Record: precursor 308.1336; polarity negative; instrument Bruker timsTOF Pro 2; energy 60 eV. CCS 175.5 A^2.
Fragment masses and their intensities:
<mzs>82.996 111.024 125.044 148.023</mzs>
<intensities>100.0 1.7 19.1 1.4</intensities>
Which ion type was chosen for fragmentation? [M-H]-. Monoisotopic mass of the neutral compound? 309.1399. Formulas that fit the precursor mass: C16H21ClFN3 (+0.2 ppm), C16H23NO3S (+3.3 ppm), C12H23NO8 (-4.8 ppm); 24 CHNOPSFCl formulas within 10 ppm. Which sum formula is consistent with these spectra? C16H23NO3S. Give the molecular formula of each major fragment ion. 125.044 C7H9S-, 82.996 C4H3S-. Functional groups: carboxylic acid; amide; piperidine; thiophene. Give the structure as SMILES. CC(C)c1ccsc1C(=O)N1CCCC(CCC(=O)O)C1. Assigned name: 3-{1-[3-(propan-2-yl)thiophene-2-carbonyl]piperidin-3-yl}propanoic acid.
